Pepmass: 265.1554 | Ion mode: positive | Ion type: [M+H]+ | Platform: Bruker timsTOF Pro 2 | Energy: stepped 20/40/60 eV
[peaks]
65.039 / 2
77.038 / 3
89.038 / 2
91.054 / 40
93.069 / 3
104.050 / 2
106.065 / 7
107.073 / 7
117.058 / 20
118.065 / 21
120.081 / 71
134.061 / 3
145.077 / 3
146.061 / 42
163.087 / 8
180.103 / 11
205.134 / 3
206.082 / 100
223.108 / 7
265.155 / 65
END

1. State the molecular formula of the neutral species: C14H20N2O3
2. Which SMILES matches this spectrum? COC(=O)CNc1ccc(C(=O)NC(C)C)cc1C
3. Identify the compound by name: methyl 2-({2-methyl-4-[(propan-2-yl)carbamoyl]phenyl}amino)acetate
